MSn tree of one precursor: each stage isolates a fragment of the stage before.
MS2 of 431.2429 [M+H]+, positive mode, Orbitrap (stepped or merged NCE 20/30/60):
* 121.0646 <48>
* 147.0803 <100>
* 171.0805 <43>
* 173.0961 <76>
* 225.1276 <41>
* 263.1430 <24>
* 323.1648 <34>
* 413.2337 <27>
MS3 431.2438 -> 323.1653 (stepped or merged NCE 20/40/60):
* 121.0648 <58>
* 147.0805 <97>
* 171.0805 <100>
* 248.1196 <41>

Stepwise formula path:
C25H35O6+ -(C4H12O3)-> C21H23O3+
Formula	C25H34O6
Class	Steroids and steroid derivatives / Hydroxysteroids
Smiles	CCCC1OC2CC3C4CCC5=CC(=O)C=CC5(C)C4C(O)CC3(C)C2(C(=O)CO)O1
Name	budesonide
